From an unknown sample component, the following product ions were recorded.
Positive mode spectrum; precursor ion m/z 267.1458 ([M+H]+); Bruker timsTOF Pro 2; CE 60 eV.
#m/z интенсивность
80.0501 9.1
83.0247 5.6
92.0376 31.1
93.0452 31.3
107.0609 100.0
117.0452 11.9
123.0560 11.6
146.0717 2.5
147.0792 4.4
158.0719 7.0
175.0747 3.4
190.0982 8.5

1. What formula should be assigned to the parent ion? C12H19N4O3+
2. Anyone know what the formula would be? C12H18N4O3
3. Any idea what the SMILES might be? COc1cc(C)nc(N2CC(OC)CC2C(N)=O)n1
